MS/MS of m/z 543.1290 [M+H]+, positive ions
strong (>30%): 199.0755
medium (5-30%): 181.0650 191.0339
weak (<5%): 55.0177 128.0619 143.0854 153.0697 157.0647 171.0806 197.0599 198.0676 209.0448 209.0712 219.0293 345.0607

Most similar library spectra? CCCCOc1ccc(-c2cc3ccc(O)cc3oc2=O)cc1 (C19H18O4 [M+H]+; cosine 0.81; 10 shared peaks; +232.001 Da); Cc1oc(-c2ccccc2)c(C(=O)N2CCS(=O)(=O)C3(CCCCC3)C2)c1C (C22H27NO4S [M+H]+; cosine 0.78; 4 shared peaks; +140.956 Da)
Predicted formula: C30H22O10
Peak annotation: 345.0607 C17H13O8+; 199.0755 C13H11O2+; 191.0339 C10H7O4+; 181.0650 C13H9O+
Structure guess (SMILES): O=C(c1c(O)cc(O)cc1O)C(c1coc2cc(O)cc(O)c2c1=O)C(c1ccc(O)cc1)c1ccc(O)cc1
Identity: Chamaechromone
Predominant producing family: Thymelaeaceae
Instrument: Orbitrap ID-X
Energy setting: stepped or merged NCE 15/20/60
